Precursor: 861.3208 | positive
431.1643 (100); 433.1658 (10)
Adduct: [2M+H]+
Neutral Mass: 430.1562
Formula: C22H26N2O5S
Instrument: Bruker timsTOF Pro 2
Collision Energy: 20 eV
Ccs: 291.1
